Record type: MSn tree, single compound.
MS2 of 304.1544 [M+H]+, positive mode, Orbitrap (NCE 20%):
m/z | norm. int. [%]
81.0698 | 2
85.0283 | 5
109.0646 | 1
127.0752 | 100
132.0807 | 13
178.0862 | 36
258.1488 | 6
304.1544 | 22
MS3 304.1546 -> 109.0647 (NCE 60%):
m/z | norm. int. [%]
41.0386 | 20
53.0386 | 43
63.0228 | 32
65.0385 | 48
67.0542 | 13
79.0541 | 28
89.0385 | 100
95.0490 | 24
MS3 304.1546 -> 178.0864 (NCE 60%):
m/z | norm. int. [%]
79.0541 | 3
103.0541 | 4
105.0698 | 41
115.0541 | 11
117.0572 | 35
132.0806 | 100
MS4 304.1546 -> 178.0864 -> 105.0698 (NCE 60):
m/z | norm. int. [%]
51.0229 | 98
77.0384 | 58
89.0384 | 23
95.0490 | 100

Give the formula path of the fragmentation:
C17H22NO4+ -(C10H13NO3)-> C7H9O+
C17H22NO4+ -(C7H10O2)-> C10H12NO2+ -(C2H3NO2)-> C8H9+
FORMULA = C17H21NO4
SMILES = O=C(O)C1c2ccccc2CCN1C(=O)CCC1CCCO1
